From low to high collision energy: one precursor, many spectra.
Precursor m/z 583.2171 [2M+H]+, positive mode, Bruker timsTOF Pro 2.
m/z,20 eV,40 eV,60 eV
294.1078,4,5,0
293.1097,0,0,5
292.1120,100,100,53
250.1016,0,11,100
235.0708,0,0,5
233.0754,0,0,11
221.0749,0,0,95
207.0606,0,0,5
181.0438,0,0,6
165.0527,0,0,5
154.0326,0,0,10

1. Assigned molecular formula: C14H17N3O2S
2. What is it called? 1-{3-[4-(3,5-dimethyl-1,2-oxazol-4-yl)-1,3-thiazol-2-yl]pyrrolidin-1-yl}ethan-1-one
3. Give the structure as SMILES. CC(=O)N1CCC(c2nc(-c3c(C)noc3C)cs2)C1
